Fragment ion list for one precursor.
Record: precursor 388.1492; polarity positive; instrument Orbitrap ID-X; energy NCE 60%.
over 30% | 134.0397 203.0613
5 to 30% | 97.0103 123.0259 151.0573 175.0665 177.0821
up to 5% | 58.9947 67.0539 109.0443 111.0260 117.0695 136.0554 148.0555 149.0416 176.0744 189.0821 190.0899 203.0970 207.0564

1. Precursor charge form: [M+H]+
2. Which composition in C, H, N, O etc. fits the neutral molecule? C20H22FN3O2S
3. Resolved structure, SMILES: n1c(-c2ccc(F)cc2)cc(C(=O)NCCC(CCO)c2cccs2)n1C
